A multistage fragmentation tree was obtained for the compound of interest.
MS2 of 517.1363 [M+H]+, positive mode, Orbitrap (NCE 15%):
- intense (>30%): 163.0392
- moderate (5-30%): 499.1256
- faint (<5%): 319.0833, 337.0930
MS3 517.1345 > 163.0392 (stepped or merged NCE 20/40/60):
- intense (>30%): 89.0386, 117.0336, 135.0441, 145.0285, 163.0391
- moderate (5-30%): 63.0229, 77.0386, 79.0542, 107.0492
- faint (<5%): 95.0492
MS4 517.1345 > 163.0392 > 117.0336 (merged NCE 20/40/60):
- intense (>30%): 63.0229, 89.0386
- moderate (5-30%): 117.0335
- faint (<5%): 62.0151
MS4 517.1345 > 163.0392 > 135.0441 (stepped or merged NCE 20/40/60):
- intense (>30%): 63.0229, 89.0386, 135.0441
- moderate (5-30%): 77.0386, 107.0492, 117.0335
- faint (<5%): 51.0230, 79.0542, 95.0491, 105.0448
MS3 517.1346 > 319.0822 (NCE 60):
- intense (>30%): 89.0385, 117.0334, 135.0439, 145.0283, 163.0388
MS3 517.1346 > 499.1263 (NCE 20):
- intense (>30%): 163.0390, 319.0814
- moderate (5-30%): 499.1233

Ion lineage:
C25H25O12+ -(C16H18O9)-> C9H7O3+ -(CH2O2)-> C8H5O+
C25H25O12+ -(C16H18O9)-> C9H7O3+ -(CO)-> C8H7O2+
C25H25O12+ -(C9H10O5)-> C16H15O7+
C25H25O12+ -(H2O)-> C25H23O11+
FORMULA	C25H24O12
CLASS	Organooxygen compounds / Alcohols and polyols
NP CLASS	Shikimates and Phenylpropanoids / Phenylpropanoids (C6-C3)
SMILES	O=C(C=Cc1ccc(O)c(O)c1)OC1CC(O)(C(=O)O)CC(O)C1OC(=O)C=Cc1ccc(O)c(O)c1
